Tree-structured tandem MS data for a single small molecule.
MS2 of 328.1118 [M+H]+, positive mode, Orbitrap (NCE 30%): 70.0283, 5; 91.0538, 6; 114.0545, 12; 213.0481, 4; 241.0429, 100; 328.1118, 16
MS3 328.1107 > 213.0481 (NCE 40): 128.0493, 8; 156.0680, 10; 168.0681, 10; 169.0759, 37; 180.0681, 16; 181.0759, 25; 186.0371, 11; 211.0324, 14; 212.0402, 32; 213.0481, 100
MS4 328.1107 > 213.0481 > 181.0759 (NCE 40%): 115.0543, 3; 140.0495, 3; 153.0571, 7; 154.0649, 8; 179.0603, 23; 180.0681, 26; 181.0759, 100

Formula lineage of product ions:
C17H18N3O2S+ -(C5H9NO2)-> C12H9N2S+ -(S)-> C12H9N2+
Formula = C17H17N3O2S
Smiles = Cc1nn(-c2ccccc2)c2sc(C(=O)N3CCOCC3)cc12
